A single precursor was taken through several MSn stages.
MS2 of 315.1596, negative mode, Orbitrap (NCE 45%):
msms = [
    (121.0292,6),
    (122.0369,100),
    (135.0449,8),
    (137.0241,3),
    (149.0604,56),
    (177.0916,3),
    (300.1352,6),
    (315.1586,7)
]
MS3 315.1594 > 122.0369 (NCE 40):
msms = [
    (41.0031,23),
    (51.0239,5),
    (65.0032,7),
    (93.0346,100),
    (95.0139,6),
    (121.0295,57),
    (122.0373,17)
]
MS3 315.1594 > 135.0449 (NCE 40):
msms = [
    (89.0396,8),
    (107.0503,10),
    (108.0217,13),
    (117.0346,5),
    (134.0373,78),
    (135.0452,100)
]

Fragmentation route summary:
C19H23O4- -(C12H17O2)-> C7H6O2-
C19H23O4- -(C11H16O2)-> C8H7O2-
ADDUCT	[M-H]-
FORMULA	C19H24O4
CLASS	Dibenzylbutane lignans
SMILES	c1(O)ccc(CC(C)C(C)Cc2ccc(O)c(OC)c2)cc1O
NAME	Heminordihydroguaiaretic acid
